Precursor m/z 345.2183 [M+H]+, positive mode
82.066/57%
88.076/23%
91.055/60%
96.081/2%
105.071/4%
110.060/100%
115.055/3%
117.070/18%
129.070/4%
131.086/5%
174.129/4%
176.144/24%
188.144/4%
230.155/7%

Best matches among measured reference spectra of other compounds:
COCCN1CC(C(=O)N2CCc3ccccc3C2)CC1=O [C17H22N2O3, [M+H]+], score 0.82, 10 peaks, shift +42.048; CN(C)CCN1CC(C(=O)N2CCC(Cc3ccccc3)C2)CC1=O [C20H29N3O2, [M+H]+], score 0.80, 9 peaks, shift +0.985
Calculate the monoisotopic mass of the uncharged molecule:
344.2100
Write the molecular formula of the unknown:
C20H28N2O3
Precursor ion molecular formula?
C20H29N2O3+
Which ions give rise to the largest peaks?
230.155 C15H20NO+, 176.144 C12H18N+, 131.086 C10H11+, 117.070 C9H9+, 110.060 C6H8NO+, 91.055 C7H7+, 88.076 C4H10NO+, 82.066 C5H8N+
Which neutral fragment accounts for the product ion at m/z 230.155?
C5H9NO2
What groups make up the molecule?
amide; lactam; methoxy; benzene ring; piperidine
Connectivity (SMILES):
COCCN1CC(C(=O)N2CCC(Cc3ccccc3)CC2)CC1=O
MS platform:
Bruker timsTOF Pro 2
Energy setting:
60 eV
Collision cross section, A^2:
190.4
